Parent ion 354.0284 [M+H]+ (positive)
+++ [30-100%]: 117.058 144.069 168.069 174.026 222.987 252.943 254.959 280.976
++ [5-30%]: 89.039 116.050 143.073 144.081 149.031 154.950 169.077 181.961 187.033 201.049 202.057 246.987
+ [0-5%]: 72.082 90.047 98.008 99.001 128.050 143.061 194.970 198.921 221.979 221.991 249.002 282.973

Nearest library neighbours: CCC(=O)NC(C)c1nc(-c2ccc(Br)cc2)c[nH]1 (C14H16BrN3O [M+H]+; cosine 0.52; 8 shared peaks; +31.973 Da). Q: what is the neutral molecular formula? C14H16BrN3OS. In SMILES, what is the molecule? CC(Sc1nccn1-c1ccc(Br)cc1)C(=O)N(C)C. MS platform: Bruker timsTOF Pro 2. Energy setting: 60 eV.
